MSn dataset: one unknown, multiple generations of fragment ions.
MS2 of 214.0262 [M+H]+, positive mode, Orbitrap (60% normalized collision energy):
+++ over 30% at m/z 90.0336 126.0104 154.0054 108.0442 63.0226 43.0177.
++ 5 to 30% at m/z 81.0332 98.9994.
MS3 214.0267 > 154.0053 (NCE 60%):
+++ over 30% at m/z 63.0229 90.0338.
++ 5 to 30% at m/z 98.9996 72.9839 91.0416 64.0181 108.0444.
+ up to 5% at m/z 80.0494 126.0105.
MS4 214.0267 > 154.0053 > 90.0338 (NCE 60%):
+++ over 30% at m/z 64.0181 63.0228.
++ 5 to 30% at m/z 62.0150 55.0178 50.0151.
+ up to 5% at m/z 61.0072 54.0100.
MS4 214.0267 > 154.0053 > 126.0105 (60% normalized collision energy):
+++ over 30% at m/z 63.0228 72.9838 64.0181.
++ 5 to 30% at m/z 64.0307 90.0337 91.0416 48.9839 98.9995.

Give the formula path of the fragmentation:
C9H9ClNO3+ -(C2H4O2)-> C7H5ClNO+ -(CHClO)-> C6H4N+
C9H9ClNO3+ -(C2H4O2)-> C7H5ClNO+ -(CO)-> C6H5ClN+
{"formula": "C9H8ClNO3", "smiles": "c1ccc(C(=O)O)c(NC(C)=O)c1Cl"}
